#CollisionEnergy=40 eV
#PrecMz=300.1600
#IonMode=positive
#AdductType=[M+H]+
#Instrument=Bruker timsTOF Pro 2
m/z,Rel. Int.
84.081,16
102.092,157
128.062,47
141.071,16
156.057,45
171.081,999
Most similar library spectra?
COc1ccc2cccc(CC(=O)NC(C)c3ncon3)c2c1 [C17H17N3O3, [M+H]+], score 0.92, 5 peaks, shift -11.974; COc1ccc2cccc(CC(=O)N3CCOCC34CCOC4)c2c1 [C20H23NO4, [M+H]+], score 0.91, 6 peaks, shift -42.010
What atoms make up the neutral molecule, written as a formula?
C18H21NO3
For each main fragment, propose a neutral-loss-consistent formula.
171.081 C12H11O+; 156.057 C11H8O+; 128.062 C10H8+; 102.092 C5H12NO+
Proposed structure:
COc1ccc2cccc(CC(=O)N3CCOCC3C)c2c1
